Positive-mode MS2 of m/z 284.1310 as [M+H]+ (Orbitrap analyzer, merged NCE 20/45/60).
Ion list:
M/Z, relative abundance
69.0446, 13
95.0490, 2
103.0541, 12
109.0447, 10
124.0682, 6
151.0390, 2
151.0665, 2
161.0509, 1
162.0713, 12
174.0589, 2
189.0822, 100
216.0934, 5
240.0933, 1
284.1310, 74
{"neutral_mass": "283.1233", "precursor_ion": "C15H15FN5+", "fragments": "216.0934 C12H11FN3+; 124.0682 C8H9F+; 109.0447 C7H6F+; 103.0541 C8H7+; 69.0446 C3H5N2+", "diagnostic_ions": "109.0447 = fluorobenzyl", "formula": "C15H14FN5", "rdbe": "11", "groups": "aniline nitrogen; benzene ring; imidazole; pyrimidine; aryl fluoride", "smiles": "CCc1cc(Nc2cc(-n3ccnc3)ncn2)ccc1F", "name": "N-(3-ethyl-4-fluorophenyl)-6-(1H-imidazol-1-yl)pyrimidin-4-amine"}
